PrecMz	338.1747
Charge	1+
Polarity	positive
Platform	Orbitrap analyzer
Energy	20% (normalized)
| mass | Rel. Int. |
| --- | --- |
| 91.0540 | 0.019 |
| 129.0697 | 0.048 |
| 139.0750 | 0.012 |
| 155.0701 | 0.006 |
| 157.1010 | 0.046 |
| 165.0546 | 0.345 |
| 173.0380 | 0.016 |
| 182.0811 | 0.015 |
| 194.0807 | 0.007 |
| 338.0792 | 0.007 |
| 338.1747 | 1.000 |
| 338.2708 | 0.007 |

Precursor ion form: [M+H]+. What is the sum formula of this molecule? C21H23NO3. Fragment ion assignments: 165.0546 C9H9O3+, 157.1010 C12H13+, 129.0697 C10H9+. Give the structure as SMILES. COc1cc(OC)cc(C(=O)N2CC3(CC(c4ccccc4)C3)C2)c1.
